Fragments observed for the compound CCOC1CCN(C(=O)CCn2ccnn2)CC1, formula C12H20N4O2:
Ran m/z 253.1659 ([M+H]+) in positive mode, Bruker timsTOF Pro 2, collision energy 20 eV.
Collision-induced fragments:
STRONG (>30%): m/z 184.134
MEDIUM (5-30%): m/z 84.081	128.071	225.159	253.167
WEAK (<5%): m/z 112.113	124.051	138.091	154.123
